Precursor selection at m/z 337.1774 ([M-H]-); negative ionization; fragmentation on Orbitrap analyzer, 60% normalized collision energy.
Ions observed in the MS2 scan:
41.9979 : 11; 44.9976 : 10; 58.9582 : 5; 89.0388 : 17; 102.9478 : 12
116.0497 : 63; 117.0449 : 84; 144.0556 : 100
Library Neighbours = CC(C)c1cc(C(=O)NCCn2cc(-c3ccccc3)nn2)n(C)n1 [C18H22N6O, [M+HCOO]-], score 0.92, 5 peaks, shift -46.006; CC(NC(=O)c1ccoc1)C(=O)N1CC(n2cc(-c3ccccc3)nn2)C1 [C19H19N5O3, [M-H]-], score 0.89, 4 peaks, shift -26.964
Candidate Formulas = C23H24F2 (+0.2 ppm), C10H26N8O3S (-0.5 ppm), C18H22N6O (-2.5 ppm); 19 CHNOPSFCl formulas within 5 ppm
Formula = C18H22N6O
Fragments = 144.0556 C8H6N3-; 117.0449 C7H5N2-; 41.9979 CNO-
Groups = amide, benzene ring, pyrazole
Smiles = Cc1c(C(=O)NCCn2cc(-c3ccccc3)nn2)cnn1C(C)C
